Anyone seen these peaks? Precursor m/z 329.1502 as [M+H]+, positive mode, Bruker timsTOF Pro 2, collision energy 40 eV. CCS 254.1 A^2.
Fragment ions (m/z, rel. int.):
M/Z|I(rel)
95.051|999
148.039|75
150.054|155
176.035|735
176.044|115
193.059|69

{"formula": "C18H20N2O4", "groups": "amide; lactam; benzene ring; furan", "smiles": "Cc1ccc(CN(C(=O)c2ccc3c(c2)NC(=O)CO3)C(C)C)o1", "name": "N-[(5-methylfuran-2-yl)methyl]-3-oxo-N-(propan-2-yl)-3,4-dihydro-2H-1,4-benzoxazine-6-carboxamide"}
